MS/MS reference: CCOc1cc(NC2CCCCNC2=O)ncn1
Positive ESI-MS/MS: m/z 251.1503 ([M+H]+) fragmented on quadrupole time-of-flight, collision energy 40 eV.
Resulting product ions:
strong (>30%): 84.0820 [C5H10N+] 112.0515 [C4H6N3O+] 112.0765 [C6H10NO+] 179.0823 [C9H11N2O2+]
medium (5-30%): 94.0659 [C6H8N+] 108.0452 [C6H6NO+] 136.0765 140.0822 [C6H10N3O+] 151.0875 [C8H11N2O+] 178.0977 [C9H12N3O+]
weak (<5%): 108.0814 111.0924 [C6H11N2+] 150.0670 [C7H8N3O+] 223.1200 [C10H15N4O2+]
